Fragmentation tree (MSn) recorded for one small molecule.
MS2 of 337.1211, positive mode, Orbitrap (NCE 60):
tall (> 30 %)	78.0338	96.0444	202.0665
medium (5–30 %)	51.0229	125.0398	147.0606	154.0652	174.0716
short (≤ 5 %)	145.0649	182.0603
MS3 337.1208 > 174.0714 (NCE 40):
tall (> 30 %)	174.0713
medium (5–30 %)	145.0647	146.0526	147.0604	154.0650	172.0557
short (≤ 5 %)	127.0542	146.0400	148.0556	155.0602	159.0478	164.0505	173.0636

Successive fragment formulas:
C17H14FN6O+ -(C6H5N5O)-> C11H9FN+
1. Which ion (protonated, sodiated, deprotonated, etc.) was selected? [M+H]+
2. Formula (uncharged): C17H13FN6O
3. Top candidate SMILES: Fc1cc(CNc2ncnc3[nH]ncc23)ccc1Oc1cccnc1
